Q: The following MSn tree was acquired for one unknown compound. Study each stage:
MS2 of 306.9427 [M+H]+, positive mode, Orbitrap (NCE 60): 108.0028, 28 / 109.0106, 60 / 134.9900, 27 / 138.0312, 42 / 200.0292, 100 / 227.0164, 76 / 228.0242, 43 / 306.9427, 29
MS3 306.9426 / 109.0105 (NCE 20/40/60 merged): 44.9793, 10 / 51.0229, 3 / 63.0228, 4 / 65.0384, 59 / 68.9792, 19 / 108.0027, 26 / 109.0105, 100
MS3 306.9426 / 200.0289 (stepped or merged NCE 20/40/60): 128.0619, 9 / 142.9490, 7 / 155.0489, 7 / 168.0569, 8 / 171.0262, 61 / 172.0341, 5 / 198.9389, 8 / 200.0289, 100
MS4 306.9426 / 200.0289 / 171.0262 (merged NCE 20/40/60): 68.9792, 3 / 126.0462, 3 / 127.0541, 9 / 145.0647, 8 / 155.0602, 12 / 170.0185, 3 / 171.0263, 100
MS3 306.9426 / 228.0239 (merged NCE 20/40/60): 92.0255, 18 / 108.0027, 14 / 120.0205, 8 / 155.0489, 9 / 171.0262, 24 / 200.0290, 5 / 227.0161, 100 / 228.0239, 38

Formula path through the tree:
C13H8BrO2S+, minus CBrO gives C12H8OS+, minus CHO gives C11H7S+
C13H8BrO2S+, minus Br gives C13H8O2S+
Formula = C13H7BrO2S
Smiles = O=c1cc(-c2cccs2)oc2ccc(Br)cc12
